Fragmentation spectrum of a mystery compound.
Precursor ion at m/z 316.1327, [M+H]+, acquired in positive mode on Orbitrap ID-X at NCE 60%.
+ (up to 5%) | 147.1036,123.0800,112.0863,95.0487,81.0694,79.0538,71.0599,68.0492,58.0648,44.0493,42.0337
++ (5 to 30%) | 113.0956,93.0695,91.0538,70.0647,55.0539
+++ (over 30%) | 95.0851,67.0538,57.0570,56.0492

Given [M+H]+, one obtains M = 316.1327 - 1.0073 = 315.1254 Da.
Of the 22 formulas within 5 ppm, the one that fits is C13H21N3O4S (+0.5 ppm, RDBE 5).
What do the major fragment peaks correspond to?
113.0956 C7H13O+, loss of C6H9N3O3S
95.0851 C7H11+, loss of C6H11N3O4S
93.0695 C7H9+, loss of C6H13N3O4S
67.0538 C5H7+, loss of C8H15N3O4S
57.0570 C3H7N+, loss of C10H15N2O4S
56.0492 C3H6N+, loss of C10H16N2O4S
55.0539 C4H7+, loss of C9H15N3O4S
The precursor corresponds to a C13H21N3O4S species with structure O=S(=O)(Cc1noc(C2(O)CCC(C)CC2)n1)NC1CC1.
